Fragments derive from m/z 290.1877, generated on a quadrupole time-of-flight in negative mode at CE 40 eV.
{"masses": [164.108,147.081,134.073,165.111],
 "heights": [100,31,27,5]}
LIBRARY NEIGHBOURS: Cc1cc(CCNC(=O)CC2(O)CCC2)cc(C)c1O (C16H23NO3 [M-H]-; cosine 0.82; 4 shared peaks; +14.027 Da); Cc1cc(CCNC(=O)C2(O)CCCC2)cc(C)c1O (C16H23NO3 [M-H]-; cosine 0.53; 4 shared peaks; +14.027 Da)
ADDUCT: [M-H]-
NEUTRAL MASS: 291.1947
FORMULA: C16H25N3O2
SMILES: Cc1cc(CCNC(=O)NCCC2(N)CC2)cc(C)c1O
